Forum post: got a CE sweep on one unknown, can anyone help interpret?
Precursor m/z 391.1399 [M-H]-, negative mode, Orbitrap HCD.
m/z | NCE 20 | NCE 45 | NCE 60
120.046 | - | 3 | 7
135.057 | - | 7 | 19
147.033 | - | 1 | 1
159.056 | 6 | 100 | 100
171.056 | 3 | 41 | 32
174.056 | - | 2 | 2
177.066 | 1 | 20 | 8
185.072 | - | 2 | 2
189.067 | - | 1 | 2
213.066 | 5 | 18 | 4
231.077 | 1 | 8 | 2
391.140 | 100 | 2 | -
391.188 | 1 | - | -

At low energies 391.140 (C21H19N4O4-) dominates the spectrum; 159.056 (C9H7N2O-) does so at high energies.
Fragmentation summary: 213.066 C12H9N2O2-, 177.066 C9H9N2O2-, 171.056 C10H7N2O-, 159.056 C9H7N2O-, 135.057 C7H7N2O-
What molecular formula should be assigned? C21H20N4O4
Top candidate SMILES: CN1C(=O)COc2cc(NC(=O)CCCc3nc(=O)c4ccccc4[nH]3)ccc21
